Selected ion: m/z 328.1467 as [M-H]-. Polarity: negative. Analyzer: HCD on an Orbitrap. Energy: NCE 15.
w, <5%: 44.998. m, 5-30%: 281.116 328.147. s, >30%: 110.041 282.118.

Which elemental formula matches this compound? C18H20FN3O2
Which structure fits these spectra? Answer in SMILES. COc1ccccc1N1CCC(NC(=O)Nc2cccc(F)c2)C1
